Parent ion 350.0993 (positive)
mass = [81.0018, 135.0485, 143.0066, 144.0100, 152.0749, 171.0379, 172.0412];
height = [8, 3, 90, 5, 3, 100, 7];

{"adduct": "[M+H]+", "formula": "C15H21ClFNO3S", "fragments": "171.0379 C9H9ClF+, 152.0749 C5H14NO2S+, 135.0485 C5H11O2S+, 81.0018 CH5O2S+", "smiles": "CC(CCS(C)(=O)=O)NC(=O)C(C)(C)c1ccc(Cl)cc1F", "name": "2-(4-chloro-2-fluorophenyl)-N-(4-methanesulfonylbutan-2-yl)-2-methylpropanamide", "instrument": "Bruker timsTOF Pro 2", "collision_energy": "40 eV", "ccs": "175.1"}
